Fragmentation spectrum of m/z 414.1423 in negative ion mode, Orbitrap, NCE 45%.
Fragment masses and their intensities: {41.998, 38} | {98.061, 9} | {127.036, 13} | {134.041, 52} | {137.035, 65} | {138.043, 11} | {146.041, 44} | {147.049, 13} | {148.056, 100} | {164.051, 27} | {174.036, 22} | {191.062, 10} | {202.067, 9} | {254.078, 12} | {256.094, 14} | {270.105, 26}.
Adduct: [M-H]-
Neutral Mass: 415.1508
Precursor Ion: C22H19F3N3O2-
Fragments: 148.056 C9H7FN-, 146.041 C9H5FN-, 137.035 C6H5N2O2-, 134.041 C8H5FN-, 41.998 CNO-
Diagnostic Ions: 41.998 = cyanate
Formula: C22H20F3N3O2
Rdbe: 13
Groups: amide; lactam; benzene ring; indole; aryl fluoride
Smiles: O=C(Cc1c[nH]c2ccc(F)cc12)NC1CCCN(Cc2ccc(F)cc2F)C1=O
